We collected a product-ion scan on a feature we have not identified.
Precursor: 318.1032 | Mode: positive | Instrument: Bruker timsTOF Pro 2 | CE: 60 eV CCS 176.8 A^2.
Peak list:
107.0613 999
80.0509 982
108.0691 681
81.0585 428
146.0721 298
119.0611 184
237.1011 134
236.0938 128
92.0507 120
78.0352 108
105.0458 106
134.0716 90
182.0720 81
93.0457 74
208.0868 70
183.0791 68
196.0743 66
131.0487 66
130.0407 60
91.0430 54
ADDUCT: [M+H]+
FORMULA: C14H15N5O2S
SMILES: Cc1ccc(NS(=O)(=O)c2cnc3c(c2)c(C)nn3C)nc1
